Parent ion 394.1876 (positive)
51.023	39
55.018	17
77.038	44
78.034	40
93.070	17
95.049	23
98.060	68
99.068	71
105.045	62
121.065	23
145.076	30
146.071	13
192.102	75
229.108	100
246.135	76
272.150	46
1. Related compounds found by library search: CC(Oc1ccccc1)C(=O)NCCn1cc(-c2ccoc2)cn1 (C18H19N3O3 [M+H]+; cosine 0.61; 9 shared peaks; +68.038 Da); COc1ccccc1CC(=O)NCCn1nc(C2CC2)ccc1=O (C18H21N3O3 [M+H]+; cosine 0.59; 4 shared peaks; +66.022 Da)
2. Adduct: [M+H]+
3. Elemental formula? C21H23N5O3
4. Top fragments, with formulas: 246.135 C12H16N5O+; 229.108 C12H13N4O+; 192.102 C11H14NO2+
5. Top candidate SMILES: CC(Oc1ccccc1)C(=O)NCCn1nc(-c2cccnc2)n(C2CC2)c1=O
6. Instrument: Orbitrap ID-X, MSn scans merged into one pseudo-MS2
7. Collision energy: stepped or merged NCE 20/30/40/60
